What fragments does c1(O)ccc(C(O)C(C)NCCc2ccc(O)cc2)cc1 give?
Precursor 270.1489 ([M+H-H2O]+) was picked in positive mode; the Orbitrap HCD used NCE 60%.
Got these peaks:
**major [above 30% of base peak]** 91.054,93.069,95.049,103.054,105.069,121.064
**moderate [5-30%]** 77.038,107.049,133.064,150.091
